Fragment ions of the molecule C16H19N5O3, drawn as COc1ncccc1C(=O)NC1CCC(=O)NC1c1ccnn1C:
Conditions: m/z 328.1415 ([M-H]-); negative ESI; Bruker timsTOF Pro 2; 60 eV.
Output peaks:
78.035,100
92.023,16
94.030,21
104.051,6
145.035,12
157.039,12
176.079,13
198.101,2
Collision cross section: 179.0
